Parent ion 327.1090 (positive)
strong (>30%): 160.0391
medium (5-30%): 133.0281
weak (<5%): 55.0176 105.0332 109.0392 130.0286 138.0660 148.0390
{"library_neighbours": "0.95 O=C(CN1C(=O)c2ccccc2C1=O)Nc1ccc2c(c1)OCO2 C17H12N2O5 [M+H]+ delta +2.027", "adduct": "[M+H]+", "neutral_mass": "326.1015", "formula": "C16H14N4O4", "smiles": "c12ccccc1C(=O)N(Cc1noc(C3CN(C(C)=O)C3)n1)C2=O", "instrument": "Orbitrap ID-X", "collision_energy": "NCE 60"}
